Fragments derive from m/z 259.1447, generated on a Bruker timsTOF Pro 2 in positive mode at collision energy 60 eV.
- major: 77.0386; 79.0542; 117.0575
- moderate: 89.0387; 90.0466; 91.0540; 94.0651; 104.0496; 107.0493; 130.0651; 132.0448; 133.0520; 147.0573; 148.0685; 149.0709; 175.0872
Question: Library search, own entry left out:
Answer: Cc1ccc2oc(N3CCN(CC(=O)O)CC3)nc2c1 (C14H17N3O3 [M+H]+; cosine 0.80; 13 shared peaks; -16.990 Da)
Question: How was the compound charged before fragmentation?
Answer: [M+H]+
Question: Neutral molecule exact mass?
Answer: 258.1368
Question: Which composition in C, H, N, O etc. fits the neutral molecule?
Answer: C15H18N2O2
Question: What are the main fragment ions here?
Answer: 107.0493 C7H7O+; 79.0542 C6H7+; 77.0386 C6H5+
Question: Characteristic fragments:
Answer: 77.0386 = phenyl
Question: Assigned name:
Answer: 8-(7-methyl-1,3-benzoxazol-2-yl)-5-oxa-8-azaspiro[2.6]nonane
Question: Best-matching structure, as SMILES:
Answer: Cc1cccc2nc(N3CCOCC4(CC4)C3)oc12
